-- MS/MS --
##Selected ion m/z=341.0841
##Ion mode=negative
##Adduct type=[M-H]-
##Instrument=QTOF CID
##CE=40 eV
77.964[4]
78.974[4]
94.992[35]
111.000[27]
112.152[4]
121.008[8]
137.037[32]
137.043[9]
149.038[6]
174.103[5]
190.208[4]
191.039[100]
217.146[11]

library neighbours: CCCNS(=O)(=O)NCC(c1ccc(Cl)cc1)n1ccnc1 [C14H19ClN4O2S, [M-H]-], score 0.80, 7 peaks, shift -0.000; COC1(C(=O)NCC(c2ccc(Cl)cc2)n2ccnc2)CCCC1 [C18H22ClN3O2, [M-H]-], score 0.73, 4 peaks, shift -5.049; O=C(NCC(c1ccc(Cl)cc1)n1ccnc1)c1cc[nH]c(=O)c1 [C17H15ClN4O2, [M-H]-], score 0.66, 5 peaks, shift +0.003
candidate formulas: C13H21Cl2FN2O3 (+0.1 ppm), C14H19ClN4O2S (-1.0 ppm), C12H23O7PS (+3.4 ppm), C10H14F4N6OS (+8.1 ppm); 98 CHNOPSFCl formulas within 10 ppm
formula: C14H19ClN4O2S
name: {[2-(4-chlorophenyl)-2-(1H-imidazol-1-yl)ethyl]sulfamoyl}(propan-2-yl)amine
smiles: CC(C)NS(=O)(=O)NCC(c1ccc(Cl)cc1)n1ccnc1
